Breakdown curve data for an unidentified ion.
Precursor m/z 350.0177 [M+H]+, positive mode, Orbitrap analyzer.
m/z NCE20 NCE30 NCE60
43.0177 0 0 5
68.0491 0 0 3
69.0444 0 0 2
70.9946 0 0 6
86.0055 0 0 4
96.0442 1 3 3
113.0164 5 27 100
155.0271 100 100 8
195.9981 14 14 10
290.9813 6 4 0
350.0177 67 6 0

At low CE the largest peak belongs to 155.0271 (C6H7N2OS+); by high CE, 113.0164 (C4H5N2S+) is largest.
1. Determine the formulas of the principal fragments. 195.9981 C9H7ClNS+; 155.0271 C6H7N2OS+; 113.0164 C4H5N2S+
2. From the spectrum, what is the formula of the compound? C15H12ClN3OS2
3. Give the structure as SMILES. CC(=O)Nc1nc(CSc2ccnc3cc(Cl)ccc23)cs1
